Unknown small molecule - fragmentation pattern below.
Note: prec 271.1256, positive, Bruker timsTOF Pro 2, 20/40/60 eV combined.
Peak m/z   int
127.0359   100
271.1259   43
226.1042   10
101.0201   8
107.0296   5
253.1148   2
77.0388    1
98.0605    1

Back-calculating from [M+H]+, 271.1256 - 1.0073 yields a neutral mass of 270.1183 Da.
With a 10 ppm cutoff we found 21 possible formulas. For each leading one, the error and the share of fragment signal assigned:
C8H22N4O2S2 -0.3 ppm, 87%
C13H16F2N2O2 +1.3 ppm, 100%
C6H13F3N8O +7.0 ppm, 91%
Note: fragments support C13H16F2N2O2 best. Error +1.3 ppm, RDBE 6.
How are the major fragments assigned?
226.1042 C12H14F2NO+, loss of formamide (or NH3 + CO) (CH3NO)
127.0359 C7H5F2+, loss of C6H12N2O2
107.0296 C7H4F+, loss of C6H13FN2O2
Pieces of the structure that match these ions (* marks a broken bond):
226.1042 *C1(O)CCCN(Cc2ccc(F)cc2F)C1
127.0359 *Cc1ccc(F)cc1F
These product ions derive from NC(=O)C1(O)CCCN(Cc2ccc(F)cc2F)C1, molecular formula C13H16F2N2O2.
Note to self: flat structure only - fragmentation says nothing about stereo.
